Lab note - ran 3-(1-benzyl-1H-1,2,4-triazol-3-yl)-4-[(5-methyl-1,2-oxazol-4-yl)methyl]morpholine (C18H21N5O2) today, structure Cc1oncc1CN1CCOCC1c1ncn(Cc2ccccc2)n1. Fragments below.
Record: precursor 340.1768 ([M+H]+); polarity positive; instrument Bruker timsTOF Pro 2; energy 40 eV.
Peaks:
peak 91.0547 I=100 C7H7+
peak 160.0876 I=23 C9H10N3+
peak 86.0610 I=16 C4H8NO+
peak 96.0450 I=16 C5H6NO+
peak 245.1406 I=6 C13H17N4O+
peak 202.0984 I=6 C11H12N3O+
peak 174.1036 I=2 C10H12N3+
